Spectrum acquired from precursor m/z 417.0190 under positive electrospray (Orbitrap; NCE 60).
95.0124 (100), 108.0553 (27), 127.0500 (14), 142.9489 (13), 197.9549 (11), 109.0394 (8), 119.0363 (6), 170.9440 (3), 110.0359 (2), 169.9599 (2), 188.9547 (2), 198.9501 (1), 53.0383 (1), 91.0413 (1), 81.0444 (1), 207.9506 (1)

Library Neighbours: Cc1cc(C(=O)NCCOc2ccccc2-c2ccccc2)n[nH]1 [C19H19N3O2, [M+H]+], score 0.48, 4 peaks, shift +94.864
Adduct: [M+H]+
Neutral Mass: 416.0120
Formula: C17H13BrN4O4
Smiles: Cc1cc(C(=O)NN=Cc2cc(Br)ccc2OC(=O)c2ccco2)n[nH]1
